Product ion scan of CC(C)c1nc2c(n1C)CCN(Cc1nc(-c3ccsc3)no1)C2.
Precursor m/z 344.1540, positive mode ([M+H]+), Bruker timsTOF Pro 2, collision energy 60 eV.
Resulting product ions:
[82.065, 3],
[107.061, 3],
[108.068, 3],
[109.076, 4],
[110.006, 3],
[121.076, 15],
[123.092, 3],
[135.092, 41],
[136.100, 50],
[137.017, 19],
[151.124, 100],
[163.123, 5]
CCS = 172.2
